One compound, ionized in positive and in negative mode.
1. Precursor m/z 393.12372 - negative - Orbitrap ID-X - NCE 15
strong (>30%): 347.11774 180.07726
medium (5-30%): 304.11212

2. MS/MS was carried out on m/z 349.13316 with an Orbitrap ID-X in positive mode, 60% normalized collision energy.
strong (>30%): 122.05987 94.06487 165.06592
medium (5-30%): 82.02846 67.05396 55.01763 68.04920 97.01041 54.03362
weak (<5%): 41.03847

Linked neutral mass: 348.1255 from 393.12372 as [M+HCOO]-, 348.1259 from 349.13316 as [M+H]+
1. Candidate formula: C16H20N4O3S
2. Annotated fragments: from the [M+H]+ precursor, 165.06592 C8H9N2O2+; 97.01041 C5H5S+; 82.02846 C4H4NO+; 68.04920 C4H6N+; 55.01763 C3H3O+
3. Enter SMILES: n1(C2CC2)cc(CNC(=O)NC(C)Cc2ccsc2)c(=O)[nH]c1=O
